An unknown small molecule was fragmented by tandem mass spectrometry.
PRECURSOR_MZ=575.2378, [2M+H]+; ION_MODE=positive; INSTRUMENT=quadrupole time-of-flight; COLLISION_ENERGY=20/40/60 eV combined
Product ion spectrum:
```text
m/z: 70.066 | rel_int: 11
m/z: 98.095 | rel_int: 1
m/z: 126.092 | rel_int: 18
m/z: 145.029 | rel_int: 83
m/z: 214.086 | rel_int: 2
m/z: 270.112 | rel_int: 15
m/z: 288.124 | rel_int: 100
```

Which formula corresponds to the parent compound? C16H17NO4. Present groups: carboxylic acid; amide; benzene ring; furan. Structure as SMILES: c1ccc2occ(C(=O)N(CC(C)C(=O)O)C3CC3)c2c1.
